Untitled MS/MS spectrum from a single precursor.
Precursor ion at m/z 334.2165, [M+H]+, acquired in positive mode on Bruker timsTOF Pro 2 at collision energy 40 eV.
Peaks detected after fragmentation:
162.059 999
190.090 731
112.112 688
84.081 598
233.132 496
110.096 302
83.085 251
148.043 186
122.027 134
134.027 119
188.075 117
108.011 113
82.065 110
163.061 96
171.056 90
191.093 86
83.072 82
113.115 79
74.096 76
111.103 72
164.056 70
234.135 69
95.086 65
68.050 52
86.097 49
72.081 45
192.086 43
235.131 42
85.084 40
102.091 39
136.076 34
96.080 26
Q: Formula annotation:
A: C15H31N3O3S
Q: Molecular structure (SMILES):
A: CCC1CN(S(C)(=O)=O)CCC1NC(C)C(=O)N(CC)CC
Q: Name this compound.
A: N,N-diethyl-2-[(3-ethyl-1-methanesulfonylpiperidin-4-yl)amino]propanamide
